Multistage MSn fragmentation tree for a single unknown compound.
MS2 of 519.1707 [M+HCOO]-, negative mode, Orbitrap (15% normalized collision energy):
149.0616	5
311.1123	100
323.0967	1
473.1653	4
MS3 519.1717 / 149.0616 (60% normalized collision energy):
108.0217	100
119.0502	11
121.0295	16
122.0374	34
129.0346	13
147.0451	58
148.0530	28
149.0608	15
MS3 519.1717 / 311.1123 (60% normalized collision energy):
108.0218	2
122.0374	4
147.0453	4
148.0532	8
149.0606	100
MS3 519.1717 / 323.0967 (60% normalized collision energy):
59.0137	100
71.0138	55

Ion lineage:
C22H31O14-, minus C13H22O12 gives C9H9O2-
C22H31O14-, minus C7H12O7 gives C15H19O7-
1. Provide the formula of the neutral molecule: C21H30O12
2. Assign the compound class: Carbohydrates and carbohydrate conjugates
3. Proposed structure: C=CCc1ccc(OC2OC(CO)C(O)C(O)C2O)c(OC2OC(CO)C(O)C(O)C2O)c1
4. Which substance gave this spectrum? 3,4-Dihydroxyallylbenzene 3,4-di-O-glucoside
